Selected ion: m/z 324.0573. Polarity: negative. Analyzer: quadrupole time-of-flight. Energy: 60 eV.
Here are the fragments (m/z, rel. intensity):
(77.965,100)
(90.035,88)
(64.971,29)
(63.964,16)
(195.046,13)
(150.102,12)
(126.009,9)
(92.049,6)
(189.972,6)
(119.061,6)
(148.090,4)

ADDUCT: [M-H]-
FORMULA: C14H16ClN3O2S
GROUPS: sulfonamide, benzene ring, imidazole, aryl chloride
SMILES: Cc1cn2c(n1)CCC(NS(=O)(=O)c1ccccc1Cl)C2
NAME: 2-chloro-N-{2-methyl-5H,6H,7H,8H-imidazo[1,2-a]pyridin-6-yl}benzene-1-sulfonamide
